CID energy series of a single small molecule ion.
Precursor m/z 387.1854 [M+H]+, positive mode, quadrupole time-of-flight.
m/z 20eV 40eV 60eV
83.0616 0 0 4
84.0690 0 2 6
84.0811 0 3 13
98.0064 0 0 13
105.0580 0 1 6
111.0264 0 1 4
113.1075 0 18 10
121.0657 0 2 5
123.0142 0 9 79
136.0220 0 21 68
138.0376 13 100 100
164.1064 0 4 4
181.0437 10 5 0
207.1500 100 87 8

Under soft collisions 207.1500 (C12H19N2O+) leads; under hard collisions 138.0376 (C7H8NS+) leads.
- Determine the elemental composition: C20H26N4O2S
- Annotation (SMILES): O=C(NC(c1nccs1)C1CC1)N1CCN(CCOc2ccccc2)CC1
